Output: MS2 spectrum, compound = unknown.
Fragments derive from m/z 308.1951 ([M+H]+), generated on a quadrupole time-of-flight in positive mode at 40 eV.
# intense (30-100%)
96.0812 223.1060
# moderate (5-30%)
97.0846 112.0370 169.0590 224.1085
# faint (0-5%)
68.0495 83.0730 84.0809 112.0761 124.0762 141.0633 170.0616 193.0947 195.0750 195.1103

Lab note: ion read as [M+H]+, so M = 308.1951 - 1.0073 = 307.1878 Da.
Mass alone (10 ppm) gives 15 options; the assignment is C14H24F3N3O, error +2.2 ppm, RDBE 3.
My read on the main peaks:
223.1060 C9H14F3N2O+, loss of piperidine (C5H11N)
195.0750 C7H10F3N2O+, loss of C7H15N
169.0590 C5H8F3N2O+, loss of C9H17N
112.0370 C3H5F3N+, loss of C11H20N2O
96.0812 C6H10N+, loss of C8H15F3N2O
Suggested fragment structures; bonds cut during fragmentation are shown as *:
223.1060 *C1CCCN(CC(=O)NCC(F)(F)F)C1
This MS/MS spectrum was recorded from FC(F)(F)CNC(=O)CN1CCCC(N2CCCCC2)C1, which has the formula C14H24F3N3O.
